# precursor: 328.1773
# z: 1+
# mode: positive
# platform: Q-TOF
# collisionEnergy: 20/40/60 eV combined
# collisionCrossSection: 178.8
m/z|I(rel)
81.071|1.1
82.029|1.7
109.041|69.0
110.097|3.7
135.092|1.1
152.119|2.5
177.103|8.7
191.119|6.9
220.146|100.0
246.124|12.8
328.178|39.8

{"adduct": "[M+H]+", "formula": "C17H21N5O2", "smiles": "Cc1[nH]ncc1C(=O)N1CC2CCCC2(c2nnc(C3CC3)o2)C1"}
